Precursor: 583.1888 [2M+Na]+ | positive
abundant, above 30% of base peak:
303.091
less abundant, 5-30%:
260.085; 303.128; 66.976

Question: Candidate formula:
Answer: C12H16N4O2S
Question: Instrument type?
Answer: Bruker timsTOF Pro 2
Question: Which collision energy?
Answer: stepped 20/40/60 eV
Question: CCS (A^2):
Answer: 239.7
